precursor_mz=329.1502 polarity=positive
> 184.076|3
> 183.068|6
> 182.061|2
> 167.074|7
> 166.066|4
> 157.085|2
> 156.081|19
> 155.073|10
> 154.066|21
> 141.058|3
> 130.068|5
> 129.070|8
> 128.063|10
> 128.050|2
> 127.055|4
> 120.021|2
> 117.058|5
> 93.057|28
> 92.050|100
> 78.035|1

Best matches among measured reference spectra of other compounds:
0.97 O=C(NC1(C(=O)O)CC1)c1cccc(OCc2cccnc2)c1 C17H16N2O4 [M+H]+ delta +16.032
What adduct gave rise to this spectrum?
[M+H]+
What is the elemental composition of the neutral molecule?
C18H20N2O4
In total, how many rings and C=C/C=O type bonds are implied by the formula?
10
Structure, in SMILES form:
CCCC(NC(=O)c1cccc(OCc2cccnc2)c1)C(=O)O
Identify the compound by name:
2-({3-[(pyridin-3-yl)methoxy]phenyl}formamido)pentanoic acid
Which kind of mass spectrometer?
Bruker timsTOF Pro 2
Collision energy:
60 eV
CCS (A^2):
173.5
